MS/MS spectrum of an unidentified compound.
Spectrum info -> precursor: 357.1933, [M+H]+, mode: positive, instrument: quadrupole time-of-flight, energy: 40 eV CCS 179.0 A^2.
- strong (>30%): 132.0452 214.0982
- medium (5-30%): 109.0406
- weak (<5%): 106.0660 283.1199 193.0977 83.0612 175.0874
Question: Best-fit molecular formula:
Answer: C19H24N4O3
Question: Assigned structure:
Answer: Cc1c(C(=O)Nc2cccc(CN3CCOC3=O)c2)cnn1C(C)(C)C
